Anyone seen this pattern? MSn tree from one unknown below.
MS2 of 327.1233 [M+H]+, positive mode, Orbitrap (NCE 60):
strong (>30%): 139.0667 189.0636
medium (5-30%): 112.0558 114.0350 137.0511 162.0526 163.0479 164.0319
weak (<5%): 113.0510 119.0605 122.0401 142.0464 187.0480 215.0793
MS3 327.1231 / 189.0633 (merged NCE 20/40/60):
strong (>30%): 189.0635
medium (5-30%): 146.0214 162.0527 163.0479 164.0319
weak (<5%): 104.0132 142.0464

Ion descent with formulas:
C15H15F4N4+, minus C7H7FN2 gives C8H8F3N2+
Q: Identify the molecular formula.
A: C15H14F4N4
Q: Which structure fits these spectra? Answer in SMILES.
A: Fc1ccc(N2CCN(c3ccc(C(F)(F)F)cn3)CC2)nc1
